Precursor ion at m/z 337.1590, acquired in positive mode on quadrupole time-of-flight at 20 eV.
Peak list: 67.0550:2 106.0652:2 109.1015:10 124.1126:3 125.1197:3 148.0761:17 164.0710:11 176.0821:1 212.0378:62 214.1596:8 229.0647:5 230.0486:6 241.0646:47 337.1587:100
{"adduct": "[M+H]+", "formula": "C17H24N2O3S", "smiles": "CC(=O)NCc1ccc(S(=O)(=O)N2CC3(CCCCC3)C2)cc1"}
